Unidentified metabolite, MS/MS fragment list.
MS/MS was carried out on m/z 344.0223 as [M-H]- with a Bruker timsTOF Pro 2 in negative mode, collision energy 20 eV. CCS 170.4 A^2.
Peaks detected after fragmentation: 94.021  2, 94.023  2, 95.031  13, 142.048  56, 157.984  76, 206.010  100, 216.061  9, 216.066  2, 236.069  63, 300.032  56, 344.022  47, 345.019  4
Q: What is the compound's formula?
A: C14H10F3NO4S
Q: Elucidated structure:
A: CN(c1ccc(F)c(F)c1)S(=O)(=O)c1cc(C(=O)O)ccc1F
